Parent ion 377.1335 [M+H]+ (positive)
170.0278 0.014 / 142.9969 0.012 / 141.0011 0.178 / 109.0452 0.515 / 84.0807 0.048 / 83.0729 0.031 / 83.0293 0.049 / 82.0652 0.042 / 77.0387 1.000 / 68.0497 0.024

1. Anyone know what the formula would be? C19H21FN2O3S
2. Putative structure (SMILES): C1CC(C(=O)NCc2ccccc2F)CN(S(=O)(=O)c2ccccc2)C1
3. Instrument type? Bruker timsTOF Pro 2
4. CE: 60 eV
5. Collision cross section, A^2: 184.0
